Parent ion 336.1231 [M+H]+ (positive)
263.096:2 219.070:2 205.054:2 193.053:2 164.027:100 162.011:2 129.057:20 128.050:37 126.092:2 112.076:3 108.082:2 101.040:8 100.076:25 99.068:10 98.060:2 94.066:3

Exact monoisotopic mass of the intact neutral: 335.1149. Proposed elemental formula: C15H18ClN5O2. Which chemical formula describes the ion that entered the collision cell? C15H19ClN5O2+. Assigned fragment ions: 112.076 C6H10NO+, 100.076 C5H10NO+. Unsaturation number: 9. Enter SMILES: CC1OCCN(Cc2cn(-c3ccc(Cl)cc3)nn2)C1C(N)=O. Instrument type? Bruker timsTOF Pro 2. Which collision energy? 40 eV. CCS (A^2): 180.1.
